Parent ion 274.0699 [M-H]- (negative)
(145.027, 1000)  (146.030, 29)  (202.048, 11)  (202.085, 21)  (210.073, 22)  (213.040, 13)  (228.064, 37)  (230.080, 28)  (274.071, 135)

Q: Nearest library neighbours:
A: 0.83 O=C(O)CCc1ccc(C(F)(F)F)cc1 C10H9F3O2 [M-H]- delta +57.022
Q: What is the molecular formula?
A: C12H12F3NO3
Q: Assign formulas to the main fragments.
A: 228.064 C11H9F3NO-; 145.027 C7H4F3-
Q: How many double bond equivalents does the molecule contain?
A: 6
Q: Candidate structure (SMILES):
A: FC(F)(F)c1ccc(C(=O)N(C)C(C)C(=O)O)cc1
Q: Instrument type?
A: Bruker timsTOF Pro 2
Q: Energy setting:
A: stepped 20/40/60 eV
Q: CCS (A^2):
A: 159.8
